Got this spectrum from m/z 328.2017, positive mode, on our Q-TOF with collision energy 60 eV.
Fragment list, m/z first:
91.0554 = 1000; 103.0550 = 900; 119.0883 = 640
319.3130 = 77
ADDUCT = [M+H]+
FORMULA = C19H25N3O2
GROUPS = amide; benzene ring; pyrazole
SMILES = Cc1cccc2c1OCCC2NC(=O)c1cc(C)n(C(C)(C)C)n1
